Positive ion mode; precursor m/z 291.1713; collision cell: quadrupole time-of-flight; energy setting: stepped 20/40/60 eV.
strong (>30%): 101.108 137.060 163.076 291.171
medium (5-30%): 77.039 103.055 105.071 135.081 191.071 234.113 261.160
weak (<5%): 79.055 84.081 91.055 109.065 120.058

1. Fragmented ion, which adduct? [M+H]+
2. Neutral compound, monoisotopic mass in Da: 290.1630
3. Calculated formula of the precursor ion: C16H23N2O3+
4. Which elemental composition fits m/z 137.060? C8H9O2+
5. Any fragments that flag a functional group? 77.039 = phenyl
6. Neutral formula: C16H22N2O3
7. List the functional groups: amide; methoxy; secondary amine; benzene ring; piperazine
8. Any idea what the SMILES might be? COc1ccc2c(c1)OCC(C(=O)N1CCNCC1C)C2
9. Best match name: 1-(7-methoxy-3,4-dihydro-2H-1-benzopyran-3-carbonyl)-2-methylpiperazine
